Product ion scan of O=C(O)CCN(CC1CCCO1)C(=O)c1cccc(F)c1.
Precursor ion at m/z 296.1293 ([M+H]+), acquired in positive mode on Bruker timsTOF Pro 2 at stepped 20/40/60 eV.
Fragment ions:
    75.0237 (8)
    95.0296 (62) <C6H4F+>
    114.0919 (17) <C6H12NO+>
    123.0248 (100) <C7H4FO+>
    194.0614 (7) <C10H9FNO2+>
    236.1087 (27) <C13H15FNO2+>
    278.1193 (11) <C15H17FNO3+>
    296.1298 (73) <C15H19FNO4+>
